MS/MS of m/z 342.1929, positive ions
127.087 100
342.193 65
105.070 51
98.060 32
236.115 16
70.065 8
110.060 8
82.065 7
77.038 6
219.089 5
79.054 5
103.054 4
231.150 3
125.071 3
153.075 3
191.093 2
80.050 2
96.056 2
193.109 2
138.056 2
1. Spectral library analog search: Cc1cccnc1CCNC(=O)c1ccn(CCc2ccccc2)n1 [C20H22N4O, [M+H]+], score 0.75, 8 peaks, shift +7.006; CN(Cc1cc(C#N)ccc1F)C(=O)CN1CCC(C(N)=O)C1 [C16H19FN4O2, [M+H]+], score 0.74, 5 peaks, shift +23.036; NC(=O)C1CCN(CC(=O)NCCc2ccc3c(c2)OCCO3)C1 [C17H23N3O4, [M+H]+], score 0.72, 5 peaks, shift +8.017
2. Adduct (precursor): [M+H]+
3. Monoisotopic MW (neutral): 341.1852
4. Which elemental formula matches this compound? C18H23N5O2
5. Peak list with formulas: 127.087 C6H11N2O+; 105.070 C8H9+; 98.060 C5H8NO+
6. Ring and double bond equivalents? 10
7. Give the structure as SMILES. c1c[nH]n(Cc2cccc(C)c2)c1=NC(=O)CN1CCC(C(N)=O)C1
8. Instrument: Bruker timsTOF Pro 2
9. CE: stepped 20/40/60 eV
10. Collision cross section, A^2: 177.3
